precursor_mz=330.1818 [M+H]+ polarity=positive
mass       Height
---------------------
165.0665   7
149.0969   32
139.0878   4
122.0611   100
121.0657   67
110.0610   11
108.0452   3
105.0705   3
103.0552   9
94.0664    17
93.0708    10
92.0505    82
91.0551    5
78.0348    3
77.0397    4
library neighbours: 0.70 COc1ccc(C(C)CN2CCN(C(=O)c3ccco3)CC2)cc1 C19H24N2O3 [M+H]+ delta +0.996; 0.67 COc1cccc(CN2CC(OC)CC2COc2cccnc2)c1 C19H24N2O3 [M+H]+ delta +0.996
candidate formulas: C12H29Cl2N5O (-1.2 ppm), C18H23N3O3 (+1.8 ppm), C10H28ClN7OS (-5.9 ppm); 36 CHNOPSFCl formulas within 10 ppm
formula: C18H23N3O3
fragments: 149.0969 C10H13O+; 122.0611 C7H8NO+; 121.0657 C8H9O+; 110.0610 C6H8NO+; 103.0552 C8H7+; 94.0664 C6H8N+; 93.0708 C7H9+; 92.0505 C6H6N+
smiles: c1ccnc(OC)c1CNC(=O)NC(C)c1cccc(OCC)c1
instrument: Bruker timsTOF Pro 2
collision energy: 40 eV
ccs: 177.2
